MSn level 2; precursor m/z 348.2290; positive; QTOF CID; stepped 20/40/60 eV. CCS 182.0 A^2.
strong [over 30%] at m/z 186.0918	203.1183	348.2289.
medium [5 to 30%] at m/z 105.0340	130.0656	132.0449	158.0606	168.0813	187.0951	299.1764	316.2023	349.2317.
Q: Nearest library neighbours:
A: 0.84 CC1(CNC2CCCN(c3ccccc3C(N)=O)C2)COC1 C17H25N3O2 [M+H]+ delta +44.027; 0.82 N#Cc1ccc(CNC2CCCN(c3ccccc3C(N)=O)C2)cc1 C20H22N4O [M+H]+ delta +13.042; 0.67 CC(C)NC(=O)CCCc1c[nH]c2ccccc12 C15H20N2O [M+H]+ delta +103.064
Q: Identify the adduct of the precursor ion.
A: [M+H]+
Q: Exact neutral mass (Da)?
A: 347.2209
Q: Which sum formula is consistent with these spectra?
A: C19H29N3O3
Q: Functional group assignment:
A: amide, methoxy, secondary amine, aniline nitrogen, benzene ring, piperidine
Q: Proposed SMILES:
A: C1CC(CNC2CCCN(c3ccccc3C(N)=O)C2)(OC)CCO1
